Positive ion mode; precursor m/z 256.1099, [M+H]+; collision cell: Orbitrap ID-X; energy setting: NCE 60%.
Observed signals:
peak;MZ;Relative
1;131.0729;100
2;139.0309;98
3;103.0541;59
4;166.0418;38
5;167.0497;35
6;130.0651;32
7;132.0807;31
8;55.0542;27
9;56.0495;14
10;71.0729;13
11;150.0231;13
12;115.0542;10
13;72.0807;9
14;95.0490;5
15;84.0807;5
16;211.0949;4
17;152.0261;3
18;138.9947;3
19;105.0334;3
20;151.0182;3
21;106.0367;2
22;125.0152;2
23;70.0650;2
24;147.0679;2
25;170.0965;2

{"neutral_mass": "255.1026", "precursor_ion": "C13H19ClNO2+", "fragments": "166.0418 C9H9ClN+; 139.0309 C8H8Cl+; 132.0807 C9H10N+; 131.0729 C9H9N+; 130.0651 C9H8N+; 103.0541 C8H7+; 56.0495 C3H6N+; 55.0542 C4H7+", "formula": "C13H18ClNO2", "rdbe": "5", "class": "Organoheterocyclic compounds / Oxazinanes", "groups": "alcohol, secondary amine, benzene ring, morpholine, aryl chloride", "smiles": "C1(C)(C)COC(O)(c2cccc(Cl)c2)C(C)N1", "name": "Radafaxine"}
